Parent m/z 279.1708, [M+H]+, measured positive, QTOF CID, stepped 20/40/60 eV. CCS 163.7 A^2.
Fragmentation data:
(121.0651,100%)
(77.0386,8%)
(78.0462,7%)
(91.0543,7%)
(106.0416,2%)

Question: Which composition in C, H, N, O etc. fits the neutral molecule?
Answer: C15H22N2O3
Question: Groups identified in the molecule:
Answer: amide, methoxy, tertiary amine, benzene ring, pyrrolidine
Question: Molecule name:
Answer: 2-(methoxymethyl)-1-[(4-methoxyphenyl)methyl]pyrrolidine-2-carboxamide
Question: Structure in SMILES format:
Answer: COCC1(C(N)=O)CCCN1Cc1ccc(OC)cc1
